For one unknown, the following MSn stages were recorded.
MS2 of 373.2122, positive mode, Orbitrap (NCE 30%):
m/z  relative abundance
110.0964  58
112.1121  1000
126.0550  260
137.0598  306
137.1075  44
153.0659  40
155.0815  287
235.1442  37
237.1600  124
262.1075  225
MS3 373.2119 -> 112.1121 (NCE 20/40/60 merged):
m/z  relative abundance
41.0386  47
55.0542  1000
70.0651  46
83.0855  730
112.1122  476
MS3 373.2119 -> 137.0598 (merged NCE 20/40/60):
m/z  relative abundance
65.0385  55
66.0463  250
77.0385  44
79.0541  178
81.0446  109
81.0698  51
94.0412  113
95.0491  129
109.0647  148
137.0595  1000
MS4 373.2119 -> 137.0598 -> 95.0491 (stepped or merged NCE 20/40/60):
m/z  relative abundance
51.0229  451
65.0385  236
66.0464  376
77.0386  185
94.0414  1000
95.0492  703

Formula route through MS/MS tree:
C21H29N2O4+ -(C14H15NO4)-> C7H14N+
C21H29N2O4+ -(C13H20N2O2)-> C8H9O2+ -(C2H2O)-> C6H7O+
What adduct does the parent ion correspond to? [M+H]+
Top-ranked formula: C21H28N2O4
Molecular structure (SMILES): COc1ccc2c(c1)OCCN(C(=O)C1CC(=O)N(C3CCCCC3)C1)C2
